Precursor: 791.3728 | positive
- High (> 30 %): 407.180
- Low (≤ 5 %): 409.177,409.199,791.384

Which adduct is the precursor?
[2M+Na]+
Q: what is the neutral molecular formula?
C19H24N6O3
Instrument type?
Bruker timsTOF Pro 2
Which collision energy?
20/40/60 eV combined
CCS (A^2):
276.2
